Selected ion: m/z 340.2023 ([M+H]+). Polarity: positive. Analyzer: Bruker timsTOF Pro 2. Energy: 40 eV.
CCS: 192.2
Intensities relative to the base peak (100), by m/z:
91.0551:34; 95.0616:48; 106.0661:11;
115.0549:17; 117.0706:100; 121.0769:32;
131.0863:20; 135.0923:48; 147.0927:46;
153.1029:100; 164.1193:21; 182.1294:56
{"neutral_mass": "339.1947", "formula": "C20H25N3O2", "rdbe": "10", "groups": "amide, alcohol, benzene ring, pyrrolidine, pyrazole", "smiles": "Cn1cc(C2CN(C(=O)CCC=Cc3ccccc3)CC2CO)cn1"}
